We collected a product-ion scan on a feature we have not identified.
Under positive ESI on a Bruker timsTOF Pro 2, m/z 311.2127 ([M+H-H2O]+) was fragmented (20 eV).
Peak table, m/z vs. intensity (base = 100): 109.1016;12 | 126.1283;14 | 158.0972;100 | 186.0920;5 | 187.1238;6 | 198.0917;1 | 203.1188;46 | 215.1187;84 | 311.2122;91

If [M+H-H2O]+ is correct, the neutral compound is 311.2127 + 17.0033 = 328.2160 Da.
Note: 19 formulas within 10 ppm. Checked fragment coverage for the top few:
C12H30ClFN6O +1.9 ppm, 56%
C11H30FN6O2P +2.4 ppm, 100%
C20H28N2O2 +2.8 ppm, 100%
C10H26F2N8O2 +4.0 ppm, 100%
C13H25FN8O +7.5 ppm, 49%
Tie-break: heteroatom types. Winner C20H28N2O2 (+2.8 ppm, RDBE 8); runner-up C10H26F2N8O2 needs more element kinds.
Candidate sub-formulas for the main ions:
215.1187 C13H15N2O+, loss of C7H12
203.1188 C12H15N2O+, loss of C8H12
187.1238 C12H15N2+, loss of C8H12O
186.0920 C12H12NO+, loss of C8H15N
158.0972 C11H12N+, loss of C9H15NO
126.1283 C8H16N+, loss of C12H11NO
109.1016 C8H13+, loss of C12H14N2O
In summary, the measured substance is CCn1cc(CC(=O)NCC(C)(O)C2CCCC2)c2ccccc21, of composition C20H28N2O2.
